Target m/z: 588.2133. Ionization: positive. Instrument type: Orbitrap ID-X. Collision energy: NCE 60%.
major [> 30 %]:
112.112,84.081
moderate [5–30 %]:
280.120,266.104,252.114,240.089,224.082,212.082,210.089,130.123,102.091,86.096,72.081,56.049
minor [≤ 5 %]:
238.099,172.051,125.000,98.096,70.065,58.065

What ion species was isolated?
[M+H]+
Deduce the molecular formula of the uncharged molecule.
C26H31FN7O6P
Report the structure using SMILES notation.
CCN(CCCOc1ccc2c(Nc3cc(CC(=O)Nc4cccc(F)c4)[nH]n3)ncnc2c1)CCOP(=O)(O)O
Q: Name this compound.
Barasertib
